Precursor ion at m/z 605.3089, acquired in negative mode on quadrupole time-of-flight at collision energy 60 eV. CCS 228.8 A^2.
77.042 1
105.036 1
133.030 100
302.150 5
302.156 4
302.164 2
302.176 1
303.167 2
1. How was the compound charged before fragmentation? [2M-H]-
2. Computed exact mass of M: 303.1583
3. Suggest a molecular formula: C16H21N3O3
4. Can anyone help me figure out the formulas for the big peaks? 302.150 C16H20N3O3-, 133.030 C8H5O2-
5. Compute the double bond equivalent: 8
6. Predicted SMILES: Oc1ccccc1CC(=O)N1CCC(N2CCNC2=O)CC1
7. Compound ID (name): 1-{1-[2-(2-hydroxyphenyl)acetyl]piperidin-4-yl}imidazolidin-2-one
